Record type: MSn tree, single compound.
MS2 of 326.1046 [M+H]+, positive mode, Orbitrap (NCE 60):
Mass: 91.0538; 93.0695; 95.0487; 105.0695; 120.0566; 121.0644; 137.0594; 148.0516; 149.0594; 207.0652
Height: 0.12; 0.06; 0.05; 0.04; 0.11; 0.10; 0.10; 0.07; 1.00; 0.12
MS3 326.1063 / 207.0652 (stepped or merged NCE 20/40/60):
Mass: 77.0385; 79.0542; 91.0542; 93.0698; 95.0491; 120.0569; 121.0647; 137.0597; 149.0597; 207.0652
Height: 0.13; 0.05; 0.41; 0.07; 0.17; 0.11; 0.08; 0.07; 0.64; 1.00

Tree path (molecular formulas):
C15H20NO5S+, minus C4H9NOS gives C11H11O4+
- Formula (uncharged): C15H19NO5S
- SMILES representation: C1CN(C(=O)c2cc(C)c(OCC(=O)O)c(C)c2)CC[S+]1[O-]
